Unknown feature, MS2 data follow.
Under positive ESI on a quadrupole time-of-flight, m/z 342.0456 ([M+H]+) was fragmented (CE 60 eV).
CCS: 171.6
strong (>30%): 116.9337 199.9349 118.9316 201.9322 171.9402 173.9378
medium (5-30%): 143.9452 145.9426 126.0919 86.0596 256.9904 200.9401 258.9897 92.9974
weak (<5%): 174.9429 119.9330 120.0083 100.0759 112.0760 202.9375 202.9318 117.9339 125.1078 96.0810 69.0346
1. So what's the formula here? C13H16BrN3O3
2. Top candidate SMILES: CN1CCN(C(=O)c2c[nH]c(=O)c(Br)c2)C(C)(C)C1=O
